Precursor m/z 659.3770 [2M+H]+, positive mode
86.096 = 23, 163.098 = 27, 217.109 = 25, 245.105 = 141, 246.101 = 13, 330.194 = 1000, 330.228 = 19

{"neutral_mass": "329.1852", "formula": "C17H23N5O2", "smiles": "Cc1nn(C)c2ncc(NC(=O)C3CC(=O)N(CC(C)C)C3)cc12", "instrument": "Bruker timsTOF Pro 2", "collision_energy": "20/40/60 eV combined", "ccs": "258.0"}
